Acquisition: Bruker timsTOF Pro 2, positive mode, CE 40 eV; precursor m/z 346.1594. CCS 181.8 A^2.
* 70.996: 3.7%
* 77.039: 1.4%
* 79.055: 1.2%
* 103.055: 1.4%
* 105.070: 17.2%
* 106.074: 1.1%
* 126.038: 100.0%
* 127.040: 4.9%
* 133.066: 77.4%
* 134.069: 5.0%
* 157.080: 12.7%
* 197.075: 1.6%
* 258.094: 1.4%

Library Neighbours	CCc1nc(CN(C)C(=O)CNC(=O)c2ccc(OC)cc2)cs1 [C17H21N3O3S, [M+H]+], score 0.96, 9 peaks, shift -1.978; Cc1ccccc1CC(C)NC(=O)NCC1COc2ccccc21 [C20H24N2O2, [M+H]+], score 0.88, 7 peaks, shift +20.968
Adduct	[M+H]+
Neutral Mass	345.1511
Formula	C18H23N3O2S
Fragments	133.066 C9H9O+; 126.038 C6H8NS+; 105.070 C8H9+
Smiles	CCc1nc(CN(C)C(=O)CNC(=O)c2cc(C)cc(C)c2)cs1
Name	2-[(3,5-dimethylphenyl)formamido]-N-[(2-ethyl-1,3-thiazol-4-yl)methyl]-N-methylacetamide
